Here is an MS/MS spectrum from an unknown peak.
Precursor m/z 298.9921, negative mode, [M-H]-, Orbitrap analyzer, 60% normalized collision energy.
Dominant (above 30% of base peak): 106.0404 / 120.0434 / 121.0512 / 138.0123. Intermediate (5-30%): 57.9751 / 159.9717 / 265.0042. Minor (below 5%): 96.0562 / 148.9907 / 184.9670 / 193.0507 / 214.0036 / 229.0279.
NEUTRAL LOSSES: H2S (hydrogen sulfide) to 265.0042
FORMULA: C11H10Cl2N4S
SMILES: Cc1cc2n(n1)SC(Nc1cc(Cl)ccc1Cl)N2
